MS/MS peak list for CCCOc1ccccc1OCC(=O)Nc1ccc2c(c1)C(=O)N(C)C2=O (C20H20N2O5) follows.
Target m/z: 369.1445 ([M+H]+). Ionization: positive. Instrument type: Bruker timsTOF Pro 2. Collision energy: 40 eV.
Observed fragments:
Ion m/z:
77.038,95.049,123.044,151.039,160.040,177.066,189.066,217.061
intensity:
0.32,0.83,0.34,0.38,0.35,1.00,0.32,0.53
Ion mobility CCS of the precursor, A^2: 193.9
